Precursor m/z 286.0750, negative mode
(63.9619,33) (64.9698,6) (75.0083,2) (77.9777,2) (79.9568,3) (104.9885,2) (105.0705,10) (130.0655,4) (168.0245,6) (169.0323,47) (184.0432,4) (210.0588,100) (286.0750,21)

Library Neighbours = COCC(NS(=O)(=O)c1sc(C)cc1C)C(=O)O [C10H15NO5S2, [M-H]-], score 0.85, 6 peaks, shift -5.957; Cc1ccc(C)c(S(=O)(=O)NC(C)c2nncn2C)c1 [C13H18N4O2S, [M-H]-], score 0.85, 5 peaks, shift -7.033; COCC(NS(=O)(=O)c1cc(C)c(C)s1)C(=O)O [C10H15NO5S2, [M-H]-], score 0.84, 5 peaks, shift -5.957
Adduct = [M-H]-
Neutral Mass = 287.0827
Formula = C12H17NO5S
Smiles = COCC(NS(=O)(=O)c1ccc(C)cc1C)C(=O)O
Instrument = Orbitrap ID-X
Collision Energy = merged NCE 20/30/60
